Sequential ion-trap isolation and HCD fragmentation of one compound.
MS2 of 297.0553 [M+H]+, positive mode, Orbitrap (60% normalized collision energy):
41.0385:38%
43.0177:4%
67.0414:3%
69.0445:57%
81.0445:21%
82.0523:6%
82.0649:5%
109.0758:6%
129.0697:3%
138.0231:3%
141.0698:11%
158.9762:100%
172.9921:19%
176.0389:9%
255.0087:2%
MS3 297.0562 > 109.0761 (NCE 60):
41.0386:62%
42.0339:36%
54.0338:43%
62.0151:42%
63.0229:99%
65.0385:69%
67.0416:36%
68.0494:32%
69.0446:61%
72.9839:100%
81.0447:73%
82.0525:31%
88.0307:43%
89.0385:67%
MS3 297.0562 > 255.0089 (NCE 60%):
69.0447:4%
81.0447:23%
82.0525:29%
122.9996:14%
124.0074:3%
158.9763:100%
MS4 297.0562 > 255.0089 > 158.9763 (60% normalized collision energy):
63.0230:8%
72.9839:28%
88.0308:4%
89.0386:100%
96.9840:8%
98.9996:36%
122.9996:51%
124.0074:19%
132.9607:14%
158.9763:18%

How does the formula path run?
C14H15Cl2N2O+ -(C8H6Cl2O)-> C6H9N2+
C14H15Cl2N2O+ -(C3H6)-> C11H9Cl2N2O+ -(C4H4N2O)-> C7H5Cl2+
FORMULA: C14H14Cl2N2O
CLASS: Benzenoids > Benzene and substituted derivatives > Benzylethers
SMILES: C=CCOC(Cn1ccnc1)c1ccc(Cl)cc1Cl
NAME: Enilconazole
REPORTED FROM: Ganoderma lucidum
